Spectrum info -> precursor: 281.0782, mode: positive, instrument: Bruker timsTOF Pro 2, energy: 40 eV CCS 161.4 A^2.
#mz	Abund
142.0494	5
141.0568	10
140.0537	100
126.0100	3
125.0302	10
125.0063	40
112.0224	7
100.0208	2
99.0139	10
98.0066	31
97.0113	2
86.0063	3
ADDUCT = [M+H]+
FORMULA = C13H16N2OS2
SMILES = CCC(C)(NC(=O)c1ccc(C)s1)c1nccs1
